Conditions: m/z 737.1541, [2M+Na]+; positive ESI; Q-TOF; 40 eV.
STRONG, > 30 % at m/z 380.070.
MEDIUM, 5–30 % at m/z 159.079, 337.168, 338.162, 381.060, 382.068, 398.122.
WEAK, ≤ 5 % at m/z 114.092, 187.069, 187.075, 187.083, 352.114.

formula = C14H19N3O4S2
smiles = CCc1nnc(C2CN(S(=O)(=O)c3cc(C)sc3C)CCO2)o1
